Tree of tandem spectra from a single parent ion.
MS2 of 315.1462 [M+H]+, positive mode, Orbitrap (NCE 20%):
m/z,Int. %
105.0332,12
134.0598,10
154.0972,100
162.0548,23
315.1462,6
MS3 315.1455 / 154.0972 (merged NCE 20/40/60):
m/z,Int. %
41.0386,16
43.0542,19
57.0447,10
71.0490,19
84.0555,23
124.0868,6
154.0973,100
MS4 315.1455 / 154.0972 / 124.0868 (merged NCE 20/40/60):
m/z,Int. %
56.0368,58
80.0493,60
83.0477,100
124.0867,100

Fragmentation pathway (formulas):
C16H19N4O3+, minus C9H7NO2 gives C7H12N3O+, minus CH2O gives C6H10N3+
formula	C16H18N4O3
smiles	C1CC(n2cc(NC(=O)CNC(=O)c3ccccc3)cn2)CO1
